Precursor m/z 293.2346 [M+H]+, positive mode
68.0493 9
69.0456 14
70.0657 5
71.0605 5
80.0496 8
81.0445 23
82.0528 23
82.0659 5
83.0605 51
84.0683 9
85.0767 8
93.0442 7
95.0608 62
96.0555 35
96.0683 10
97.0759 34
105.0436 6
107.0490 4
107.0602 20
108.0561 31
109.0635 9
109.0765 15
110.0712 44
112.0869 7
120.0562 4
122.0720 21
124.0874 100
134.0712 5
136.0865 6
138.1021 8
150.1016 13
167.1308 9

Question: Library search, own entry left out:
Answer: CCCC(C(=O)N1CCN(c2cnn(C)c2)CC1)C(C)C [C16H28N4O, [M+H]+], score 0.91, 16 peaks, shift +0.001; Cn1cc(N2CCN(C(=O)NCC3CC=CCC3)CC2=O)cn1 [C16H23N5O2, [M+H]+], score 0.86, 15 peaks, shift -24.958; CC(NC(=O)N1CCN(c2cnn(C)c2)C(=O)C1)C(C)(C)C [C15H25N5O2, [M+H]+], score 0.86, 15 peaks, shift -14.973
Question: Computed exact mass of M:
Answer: 292.2263
Question: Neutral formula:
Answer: C16H28N4O
Question: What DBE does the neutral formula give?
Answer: 5
Question: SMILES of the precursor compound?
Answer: CCCC(CCC)C(=O)N1CCN(c2cnn(C)c2)CC1
Question: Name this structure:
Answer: 1-[4-(1-methyl-1H-pyrazol-4-yl)piperazin-1-yl]-2-propylpentan-1-one
Question: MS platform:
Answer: Bruker timsTOF Pro 2
Question: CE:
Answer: 60 eV
Question: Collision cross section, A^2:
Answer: 178.3
